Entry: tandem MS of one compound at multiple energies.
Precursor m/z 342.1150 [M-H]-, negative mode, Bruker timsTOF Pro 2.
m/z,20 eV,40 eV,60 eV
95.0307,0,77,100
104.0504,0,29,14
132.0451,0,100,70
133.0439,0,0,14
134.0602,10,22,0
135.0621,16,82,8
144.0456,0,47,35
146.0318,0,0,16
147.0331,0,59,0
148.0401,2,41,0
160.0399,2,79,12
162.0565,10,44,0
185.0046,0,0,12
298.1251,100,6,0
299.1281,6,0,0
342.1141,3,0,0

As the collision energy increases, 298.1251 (C18H17FNO2-) gives way to 95.0307 (C6H4F-) as the dominant ion.
Q: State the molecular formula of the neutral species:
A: C19H18FNO4
Q: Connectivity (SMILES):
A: COc1cc(CNC(=O)C2(c3ccc(F)cc3)CC2)ccc1C(=O)O
